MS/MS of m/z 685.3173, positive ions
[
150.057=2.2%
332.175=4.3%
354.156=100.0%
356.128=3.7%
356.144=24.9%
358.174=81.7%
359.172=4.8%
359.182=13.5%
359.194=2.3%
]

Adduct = [2M+Na]+
Formula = C16H21N5O3
Smiles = CCOc1ccc(C(=O)N2CCOC(c3nncn3CC)C2)cn1
Instrument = Bruker timsTOF Pro 2
Collision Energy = 20/40/60 eV combined
Ccs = 262.4
